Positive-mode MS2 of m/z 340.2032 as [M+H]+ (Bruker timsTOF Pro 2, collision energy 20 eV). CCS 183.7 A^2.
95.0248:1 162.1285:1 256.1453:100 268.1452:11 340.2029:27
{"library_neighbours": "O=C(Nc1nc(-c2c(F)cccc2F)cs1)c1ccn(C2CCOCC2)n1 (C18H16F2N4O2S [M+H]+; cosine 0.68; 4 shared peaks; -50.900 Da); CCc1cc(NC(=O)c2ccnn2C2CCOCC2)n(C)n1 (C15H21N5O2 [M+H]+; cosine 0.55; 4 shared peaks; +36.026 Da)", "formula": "C20H25N3O2", "groups": "amide; benzene ring; pyrrolidine; pyrazole", "smiles": "n1(C2CCOCC2)nccc1C(=O)N1CCC(Cc2ccccc2)C1"}
